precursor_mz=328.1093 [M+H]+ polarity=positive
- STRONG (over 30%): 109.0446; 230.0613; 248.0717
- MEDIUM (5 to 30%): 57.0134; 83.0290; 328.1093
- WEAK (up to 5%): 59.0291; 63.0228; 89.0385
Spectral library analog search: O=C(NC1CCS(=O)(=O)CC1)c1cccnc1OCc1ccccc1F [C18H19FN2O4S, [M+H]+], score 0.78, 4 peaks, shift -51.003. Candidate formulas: C17H14FN3O3 (+0.3 ppm), C10H14FN9OS (-1.8 ppm), C14H18ClF4NO (+2.2 ppm), C14H21ClF3NS (-4.6 ppm), C15H19FNO4P (-4.7 ppm); 31 CHNOPSFCl formulas within 5 ppm. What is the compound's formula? C17H14FN3O3. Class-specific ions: 109.0446 = fluorobenzyl. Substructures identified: amide; benzene ring; pyridine; aryl fluoride. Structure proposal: Cc1cc(NC(=O)c2cccn(Cc3ccccc3F)c2=O)no1. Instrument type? Orbitrap ID-X, MSn scans merged into one pseudo-MS2. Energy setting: stepped or merged NCE 20/30/40/60.
